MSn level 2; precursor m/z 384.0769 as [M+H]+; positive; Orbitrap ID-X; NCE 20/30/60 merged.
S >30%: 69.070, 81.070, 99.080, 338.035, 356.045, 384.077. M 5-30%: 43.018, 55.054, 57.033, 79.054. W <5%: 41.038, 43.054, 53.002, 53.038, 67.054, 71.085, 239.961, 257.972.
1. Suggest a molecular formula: C18H19Cl2NO4
2. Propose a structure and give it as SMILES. CCOC(=O)c1cn(CC2CCOCC2)c2cc(Cl)cc(Cl)c2c1=O
